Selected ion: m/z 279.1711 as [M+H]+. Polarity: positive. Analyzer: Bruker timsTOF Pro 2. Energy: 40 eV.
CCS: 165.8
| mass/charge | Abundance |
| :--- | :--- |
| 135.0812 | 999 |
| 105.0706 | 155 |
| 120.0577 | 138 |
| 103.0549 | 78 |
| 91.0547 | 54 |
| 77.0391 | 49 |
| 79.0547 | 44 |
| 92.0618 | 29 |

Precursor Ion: C15H23N2O3+
Formula: C15H22N2O3
Groups: amide; methoxy; tertiary amine; benzene ring; morpholine
Name: (2R,3S)-4-[(3-methoxy-4-methylphenyl)methyl]-2-methylmorpholine-3-carboxamide
Smiles: COc1cc(CN2CCOC(C)C2C(N)=O)ccc1C
